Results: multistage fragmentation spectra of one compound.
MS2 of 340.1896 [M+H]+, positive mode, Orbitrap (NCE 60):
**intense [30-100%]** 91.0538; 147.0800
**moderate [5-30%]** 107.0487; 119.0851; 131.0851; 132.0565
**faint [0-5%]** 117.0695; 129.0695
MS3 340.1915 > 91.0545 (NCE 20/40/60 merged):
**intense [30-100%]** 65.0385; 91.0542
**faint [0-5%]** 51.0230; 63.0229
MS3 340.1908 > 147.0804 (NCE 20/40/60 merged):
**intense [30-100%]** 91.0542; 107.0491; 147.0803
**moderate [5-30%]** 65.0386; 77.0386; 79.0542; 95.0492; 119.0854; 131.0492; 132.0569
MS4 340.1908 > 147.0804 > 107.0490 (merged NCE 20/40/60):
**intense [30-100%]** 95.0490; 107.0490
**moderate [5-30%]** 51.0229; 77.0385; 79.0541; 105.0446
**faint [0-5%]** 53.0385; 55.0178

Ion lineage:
C21H26NO3+ -(C14H19NO3)-> C7H7+
C21H26NO3+ -(C11H15NO2)-> C10H11O+ -(C3H4)-> C7H7O+
- Molecular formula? C21H25NO3
- Structure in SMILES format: CC(O)(CCc1ccccc1)C(=O)NC1CCCOc2ccccc21
